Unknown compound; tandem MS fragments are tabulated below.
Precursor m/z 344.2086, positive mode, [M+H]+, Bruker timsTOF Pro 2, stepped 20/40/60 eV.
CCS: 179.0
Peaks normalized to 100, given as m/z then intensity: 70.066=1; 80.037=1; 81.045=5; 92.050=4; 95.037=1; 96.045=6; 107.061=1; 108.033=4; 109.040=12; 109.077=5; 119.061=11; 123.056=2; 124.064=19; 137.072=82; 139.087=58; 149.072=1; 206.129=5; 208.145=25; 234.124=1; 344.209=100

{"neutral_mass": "343.2008", "fragments": "208.145 C11H18N3O+; 139.087 C7H11N2O+; 137.072 C7H9N2O+; 119.061 C7H7N2+; 109.040 C5H5N2O+", "formula": "C18H25N5O2", "rdbe": "9", "groups": "amide, pyridine, pyrrolidine, pyrazole", "smiles": "c1(OC2CCN(C(=O)c3cn[nH]c3CCC)C2)cccnc1N(C)C"}
